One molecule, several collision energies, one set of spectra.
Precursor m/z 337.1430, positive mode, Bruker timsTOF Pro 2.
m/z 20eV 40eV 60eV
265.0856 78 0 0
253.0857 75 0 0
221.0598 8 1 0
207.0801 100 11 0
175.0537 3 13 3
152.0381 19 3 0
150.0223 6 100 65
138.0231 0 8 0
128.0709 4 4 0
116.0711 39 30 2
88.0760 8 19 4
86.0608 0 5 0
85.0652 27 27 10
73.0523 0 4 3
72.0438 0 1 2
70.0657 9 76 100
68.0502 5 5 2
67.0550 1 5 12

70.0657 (C4H8N+) becomes the base peak at high energy, while 207.0801 (C7H15N2O3S+) holds that role at low energy.
Which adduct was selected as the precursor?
[M+H]+
Annotated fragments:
265.0856 C9H17N2O5S+, 253.0857 C8H17N2O5S+, 207.0801 C7H15N2O3S+, 175.0537 C6H11N2O2S+, 152.0381 C4H10NO3S+, 150.0223 C4H8NO3S+, 116.0711 C5H10NO2+, 88.0760 C4H10NO+
Molecular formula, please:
C13H24N2O6S
Identify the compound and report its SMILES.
COCCN(C1CCOCC1)S(=O)(=O)N1CCCC1C(=O)O
